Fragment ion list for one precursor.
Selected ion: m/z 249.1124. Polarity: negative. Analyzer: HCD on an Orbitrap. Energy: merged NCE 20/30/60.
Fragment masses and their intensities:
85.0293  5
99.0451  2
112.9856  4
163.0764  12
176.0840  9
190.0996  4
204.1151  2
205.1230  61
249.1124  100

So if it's [M-H]-, the molecule itself is 249.1124 + 1.0073 = 250.1197 Da.
The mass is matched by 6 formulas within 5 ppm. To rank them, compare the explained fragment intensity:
C9H19ClN4O2 +0.1 ppm, 96%
C14H18O4 -3.3 ppm, 96%
C8H19N4O3P +0.8 ppm, 32%
C7H15FN6O3 +2.8 ppm, 32%
C15H19FS +2.1 ppm, 0%
Rather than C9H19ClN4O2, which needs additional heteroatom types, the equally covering C14H18O4 is selected (-3.3 ppm, RDBE 6).
Can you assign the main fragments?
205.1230 C13H17O2-, loss of carbon dioxide (CO2)
190.0996 C12H14O2-, loss of C2H3O2
176.0840 C11H12O2-, loss of C3H5O2
163.0764 C10H11O2-, loss of C4H6O2
85.0293 C4H5O2-, loss of C10H12O2
Chemical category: 1-benzopyrans
Annotated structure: Trolox (C14H18O4), Cc1c(C)c2c(c(C)c1O)CCC(C)(C(=O)O)O2
